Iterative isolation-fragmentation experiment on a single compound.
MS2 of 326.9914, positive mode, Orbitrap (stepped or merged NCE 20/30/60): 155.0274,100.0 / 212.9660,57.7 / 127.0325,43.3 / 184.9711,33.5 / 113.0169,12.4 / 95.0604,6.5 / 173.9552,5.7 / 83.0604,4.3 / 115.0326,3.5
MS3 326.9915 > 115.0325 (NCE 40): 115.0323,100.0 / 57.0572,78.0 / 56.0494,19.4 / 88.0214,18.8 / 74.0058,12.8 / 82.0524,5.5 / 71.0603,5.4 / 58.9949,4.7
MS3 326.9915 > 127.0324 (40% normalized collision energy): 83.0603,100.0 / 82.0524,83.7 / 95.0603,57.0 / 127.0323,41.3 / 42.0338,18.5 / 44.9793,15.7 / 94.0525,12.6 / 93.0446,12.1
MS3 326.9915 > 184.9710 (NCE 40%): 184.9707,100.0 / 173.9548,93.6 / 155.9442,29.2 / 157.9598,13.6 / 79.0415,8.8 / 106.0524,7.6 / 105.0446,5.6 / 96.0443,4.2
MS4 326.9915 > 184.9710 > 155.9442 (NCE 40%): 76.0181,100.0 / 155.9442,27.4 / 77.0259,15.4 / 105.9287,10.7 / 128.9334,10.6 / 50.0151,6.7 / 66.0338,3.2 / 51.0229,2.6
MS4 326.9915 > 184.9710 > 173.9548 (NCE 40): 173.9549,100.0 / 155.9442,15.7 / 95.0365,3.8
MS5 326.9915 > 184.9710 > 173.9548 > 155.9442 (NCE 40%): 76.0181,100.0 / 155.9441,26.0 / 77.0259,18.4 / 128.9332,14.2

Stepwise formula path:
C11H12BrN4OS+ -(C7H5BrN2O)-> C4H7N2S+
C11H12BrN4OS+ -(C6H5BrN2O)-> C5H7N2S+
C11H12BrN4OS+ -(C5H6N2OS)-> C6H6BrN2+ -(CH3N)-> C5H3BrN+
adduct: [M+H]+
formula: C11H11BrN4OS
smiles: Cn1ccnc1SCC(=O)Nc1ccc(Br)cn1
